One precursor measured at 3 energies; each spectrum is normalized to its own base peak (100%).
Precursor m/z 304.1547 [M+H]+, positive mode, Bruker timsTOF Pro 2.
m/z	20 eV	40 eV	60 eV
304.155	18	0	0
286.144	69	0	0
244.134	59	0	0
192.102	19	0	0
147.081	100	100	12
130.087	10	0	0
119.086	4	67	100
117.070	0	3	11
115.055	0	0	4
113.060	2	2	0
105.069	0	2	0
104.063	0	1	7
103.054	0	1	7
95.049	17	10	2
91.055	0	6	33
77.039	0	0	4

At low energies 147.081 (C10H11O+) dominates the spectrum; 119.086 (C9H11+) does so at high energies.
Formula	C17H21NO4
Smiles	Cc1cc2c(cc1C)C(C(=O)NC1(CC(=O)O)CCC1)CO2
